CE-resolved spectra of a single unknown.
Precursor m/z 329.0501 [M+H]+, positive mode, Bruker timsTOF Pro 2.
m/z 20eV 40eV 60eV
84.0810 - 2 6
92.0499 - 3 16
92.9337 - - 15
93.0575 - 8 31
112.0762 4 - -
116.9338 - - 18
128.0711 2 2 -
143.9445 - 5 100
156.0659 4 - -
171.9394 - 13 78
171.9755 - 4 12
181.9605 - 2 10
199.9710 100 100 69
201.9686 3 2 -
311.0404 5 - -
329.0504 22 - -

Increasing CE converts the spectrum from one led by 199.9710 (C7H7BrNO+) to one led by 143.9445 (C4H3BrN+).
{"fragments": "199.9710 C7H7BrNO+; 181.9605 C7H5BrN+; 171.9755 C6H7BrN+; 171.9394 C5H3BrNO+; 143.9445 C4H3BrN+; 93.0575 C6H7N+; 92.0499 C6H6N+", "formula": "C13H17BrN2O3", "smiles": "CCn1cc(Br)cc1C(=O)N1CCCC(C(=O)O)C1", "name": "1-(4-bromo-1-ethyl-1H-pyrrole-2-carbonyl)piperidine-3-carboxylic acid"}
